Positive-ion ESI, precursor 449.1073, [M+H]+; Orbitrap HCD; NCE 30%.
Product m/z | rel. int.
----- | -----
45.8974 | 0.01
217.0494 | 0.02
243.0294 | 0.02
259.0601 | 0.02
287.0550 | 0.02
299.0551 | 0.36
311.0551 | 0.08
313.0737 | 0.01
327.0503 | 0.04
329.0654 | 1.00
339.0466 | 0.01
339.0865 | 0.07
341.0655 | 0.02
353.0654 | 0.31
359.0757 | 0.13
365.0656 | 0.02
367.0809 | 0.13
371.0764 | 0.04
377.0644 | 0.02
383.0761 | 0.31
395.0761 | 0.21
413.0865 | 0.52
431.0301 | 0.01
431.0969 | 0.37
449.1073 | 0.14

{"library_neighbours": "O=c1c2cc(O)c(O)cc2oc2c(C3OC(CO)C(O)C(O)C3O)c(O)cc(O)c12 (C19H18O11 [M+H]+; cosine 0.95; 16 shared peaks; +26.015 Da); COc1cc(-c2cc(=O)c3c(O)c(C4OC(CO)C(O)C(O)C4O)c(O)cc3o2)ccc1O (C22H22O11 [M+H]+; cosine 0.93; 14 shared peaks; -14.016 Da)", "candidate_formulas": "C12H26Cl2N8O2S2 (+0.7 ppm), C21H20O11 (-1.2 ppm), C17H28Cl2F2N2OS2 (+2.7 ppm); 174 CHNOPSFCl formulas within 5 ppm", "formula": "C21H20O11", "fragments": "431.0969 C21H19O10+; 413.0865 C21H17O9+; 353.0654 C19H13O7+; 329.0654 C17H13O7+; 299.0551 C16H11O6+", "smiles": "O=c1cc(-c2ccc(O)c(O)c2)oc2c(C3OC(CO)C(O)C(O)C3O)c(O)cc(O)c12", "name": "Orientin", "reported_from": "Passiflora incarnata, Vitex polygama, Trollius chinensis, Retama sphaerocarpa and 89 more"}
